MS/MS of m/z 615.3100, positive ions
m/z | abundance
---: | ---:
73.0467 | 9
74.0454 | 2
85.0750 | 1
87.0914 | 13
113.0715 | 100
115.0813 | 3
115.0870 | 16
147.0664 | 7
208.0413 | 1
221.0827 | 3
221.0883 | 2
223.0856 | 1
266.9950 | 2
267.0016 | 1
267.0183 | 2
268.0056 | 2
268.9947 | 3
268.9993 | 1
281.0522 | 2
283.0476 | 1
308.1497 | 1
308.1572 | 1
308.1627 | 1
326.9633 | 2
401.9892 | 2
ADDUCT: [2M+H]+
NEUTRAL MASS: 307.1508
FORMULA: C13H20F3N3O2
FRAGMENTS: 115.0870 C5H11N2O+; 113.0715 C5H9N2O+; 87.0914 C4H11N2+
GROUPS: lactam; urea; piperazine; trifluoromethyl
SMILES: CN1CCN(C(=O)NC(C2CCCC2)C(F)(F)F)CC1=O
INSTRUMENT: Bruker timsTOF Pro 2
COLLISION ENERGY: 60 eV
CCS: 231.2
